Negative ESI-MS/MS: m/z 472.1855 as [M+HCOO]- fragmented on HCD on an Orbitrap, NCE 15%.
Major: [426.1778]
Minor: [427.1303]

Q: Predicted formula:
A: C22H21N9O
Q: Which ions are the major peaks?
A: 426.1778 C22H20N9O-
Q: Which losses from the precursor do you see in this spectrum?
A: CH2O2 (formic acid from the adduct) to 426.1778
Q: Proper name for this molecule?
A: N-PHENYL-6-{4-[4-(PYRIMIDIN-2-YL)PIPERAZINE-1-CARBONYL]-1H-IMIDAZOL-1-YL}PYRIMIDIN-4-AMINE
Q: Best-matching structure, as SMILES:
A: O=C(c1cn(-c2cc(Nc3ccccc3)ncn2)cn1)N1CCN(c2ncccn2)CC1
